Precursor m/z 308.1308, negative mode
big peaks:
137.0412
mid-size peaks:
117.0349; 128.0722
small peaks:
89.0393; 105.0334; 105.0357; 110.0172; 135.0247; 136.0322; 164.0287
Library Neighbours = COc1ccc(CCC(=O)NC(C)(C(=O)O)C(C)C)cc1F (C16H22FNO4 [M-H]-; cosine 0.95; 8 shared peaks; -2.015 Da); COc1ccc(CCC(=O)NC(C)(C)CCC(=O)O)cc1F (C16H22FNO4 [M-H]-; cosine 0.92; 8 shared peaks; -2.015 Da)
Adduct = [M-H]-
Formula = C16H20FNO4
Smiles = COc1ccc(CCC(=O)N2CCCC(C(=O)O)C2)cc1F
Instrument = Bruker timsTOF Pro 2
Collision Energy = 60 eV
Ccs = 172.8
